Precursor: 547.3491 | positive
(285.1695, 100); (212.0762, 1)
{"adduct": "[2M+Na]+", "formula": "C14H22N4O", "fragments": "285.1695 C14H22N4NaO+", "instrument": "Bruker timsTOF Pro 2", "collision_energy": "20/40/60 eV combined", "ccs": "235.8"}
